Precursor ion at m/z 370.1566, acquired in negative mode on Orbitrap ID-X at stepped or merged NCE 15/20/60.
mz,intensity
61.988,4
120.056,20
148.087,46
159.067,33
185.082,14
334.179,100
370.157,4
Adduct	[M+Cl]-
Formula	C18H21N7
Smiles	C1CC(c2cc(N3CCN(c4ncnc5cc[nH]c45)CC3)ncn2)C1
